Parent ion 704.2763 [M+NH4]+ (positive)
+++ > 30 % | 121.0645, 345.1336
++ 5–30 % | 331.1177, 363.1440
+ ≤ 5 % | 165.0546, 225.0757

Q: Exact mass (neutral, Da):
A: 686.2422
Q: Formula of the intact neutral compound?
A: C31H42O17
Q: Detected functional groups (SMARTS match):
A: ester; phenol; alcohol; methoxy; glycoside; benzene ring
Q: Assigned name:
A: Excelside b
Q: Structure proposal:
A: CC=C1C(OC2OC(COC3OC(CO)C(O)C(O)C3O)C(O)C(O)C2O)OC=C(C(=O)OC)C1CC(=O)OCCc1ccc(O)cc1
Q: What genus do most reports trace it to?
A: Fraxinus
Q: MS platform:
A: Orbitrap ID-X
Q: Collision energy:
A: 15% (normalized)
